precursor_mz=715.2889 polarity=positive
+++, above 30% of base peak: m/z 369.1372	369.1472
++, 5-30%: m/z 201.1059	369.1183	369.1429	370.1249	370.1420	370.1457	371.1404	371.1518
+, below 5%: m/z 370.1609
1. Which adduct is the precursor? [2M+Na]+
2. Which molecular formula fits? C16H21F3N2O3
3. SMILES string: C1(OC)CC(C(=O)NCCOc2cccc(C(F)(F)F)c2)N(C)C1
4. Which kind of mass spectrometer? Bruker timsTOF Pro 2
5. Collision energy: 40 eV
6. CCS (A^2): 252.8
